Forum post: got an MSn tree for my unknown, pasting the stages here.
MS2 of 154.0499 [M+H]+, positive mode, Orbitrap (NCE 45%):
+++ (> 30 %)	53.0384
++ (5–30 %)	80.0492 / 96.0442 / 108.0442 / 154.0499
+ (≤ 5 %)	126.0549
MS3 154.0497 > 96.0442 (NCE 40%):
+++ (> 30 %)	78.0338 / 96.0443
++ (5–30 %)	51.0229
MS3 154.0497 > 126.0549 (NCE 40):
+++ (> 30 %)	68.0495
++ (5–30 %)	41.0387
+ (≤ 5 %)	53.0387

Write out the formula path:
C7H8NO3+ -(C2H2O2)-> C5H6NO+
C7H8NO3+ -(CO)-> C6H8NO2+
- Composition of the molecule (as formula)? C7H7NO3
- Molecule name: 2-cyclopropyl-1,3-oxazole-4-carboxylic acid
- Resolved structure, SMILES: O=C(O)c1coc(C2CC2)n1
